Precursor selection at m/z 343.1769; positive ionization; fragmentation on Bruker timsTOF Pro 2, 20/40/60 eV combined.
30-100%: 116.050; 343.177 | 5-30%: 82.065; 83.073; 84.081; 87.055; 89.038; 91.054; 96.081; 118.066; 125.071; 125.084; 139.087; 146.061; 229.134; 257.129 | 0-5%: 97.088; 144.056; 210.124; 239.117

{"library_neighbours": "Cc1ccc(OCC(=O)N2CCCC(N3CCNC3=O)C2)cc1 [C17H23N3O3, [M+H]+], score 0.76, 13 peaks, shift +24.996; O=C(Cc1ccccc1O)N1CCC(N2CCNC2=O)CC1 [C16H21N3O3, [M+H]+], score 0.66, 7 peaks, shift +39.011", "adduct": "[M+H]+", "formula": "C18H22N4O3", "fragments": "257.129 C15H17N2O2+; 229.134 C14H17N2O+; 146.061 C9H8NO+; 116.050 C8H6N+; 82.065 C5H8N+", "diagnostic_ions": "91.054 = benzyl/tropylium; 84.081 = tetrahydropyridinium (piperidine type)", "smiles": "N#CCc1ccc(OCC(=O)N2CCC(N3CCNC3=O)CC2)cc1"}
